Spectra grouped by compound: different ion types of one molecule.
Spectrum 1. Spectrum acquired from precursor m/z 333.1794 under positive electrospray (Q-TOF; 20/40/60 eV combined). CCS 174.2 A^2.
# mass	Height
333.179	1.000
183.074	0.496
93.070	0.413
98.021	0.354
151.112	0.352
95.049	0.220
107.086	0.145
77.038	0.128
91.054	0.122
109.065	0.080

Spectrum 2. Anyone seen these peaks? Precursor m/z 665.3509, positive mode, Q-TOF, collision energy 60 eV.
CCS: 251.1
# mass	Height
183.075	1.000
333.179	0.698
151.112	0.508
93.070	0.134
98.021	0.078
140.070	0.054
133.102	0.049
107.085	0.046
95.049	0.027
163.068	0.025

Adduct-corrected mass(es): 332.1721 from 333.1794 as [M+H]+; 332.1718 from 665.3509 as [2M+H]+.
Formula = C16H23F3N2O2
Fragments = from the [M+H]+ precursor, 183.074 C6H10F3N2O+, 151.112 C10H15O+, 98.021 C2H3F3N+, 95.049 C6H7O+, 93.070 C7H9+
Smiles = O=C(NC(C1CC1)C(F)(F)F)NC12CC3CC(CC(O)(C3)C1)C2
